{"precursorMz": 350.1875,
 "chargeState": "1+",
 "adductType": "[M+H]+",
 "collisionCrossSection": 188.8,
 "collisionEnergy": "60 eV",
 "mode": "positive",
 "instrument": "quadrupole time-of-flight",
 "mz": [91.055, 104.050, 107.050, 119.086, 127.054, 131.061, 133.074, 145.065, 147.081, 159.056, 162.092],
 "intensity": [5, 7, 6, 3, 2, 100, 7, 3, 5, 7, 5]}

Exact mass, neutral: 349.1790. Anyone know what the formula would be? C21H23N3O2. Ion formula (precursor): C21H24N3O2+. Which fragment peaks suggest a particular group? 91.055 = benzyl/tropylium. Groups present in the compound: amide; benzene ring; pyridine; pyrrolidine. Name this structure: 1-[2-(4-ethoxyphenyl)pyrrolidin-1-yl]-2-{1H-pyrrolo[2,3-b]pyridin-3-yl}ethan-1-one. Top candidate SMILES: CCOc1ccc(C2CCCN2C(=O)Cc2c[nH]c3ncccc23)cc1.
